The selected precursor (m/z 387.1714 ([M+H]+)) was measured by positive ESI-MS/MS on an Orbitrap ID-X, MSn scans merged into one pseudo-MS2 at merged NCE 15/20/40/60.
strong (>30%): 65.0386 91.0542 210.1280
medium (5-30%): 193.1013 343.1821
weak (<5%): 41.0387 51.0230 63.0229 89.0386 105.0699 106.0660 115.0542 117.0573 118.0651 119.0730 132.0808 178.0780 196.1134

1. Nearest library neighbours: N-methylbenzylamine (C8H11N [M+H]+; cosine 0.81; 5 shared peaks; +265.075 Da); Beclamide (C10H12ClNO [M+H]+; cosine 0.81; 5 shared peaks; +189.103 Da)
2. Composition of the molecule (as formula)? C21H23FN2O4
3. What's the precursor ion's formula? C21H24FN2O4+
4. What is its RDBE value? 11
5. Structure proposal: CC(NC(=O)C(Cc1ccccc1)NC(=O)OCc1ccccc1)C(=O)CF
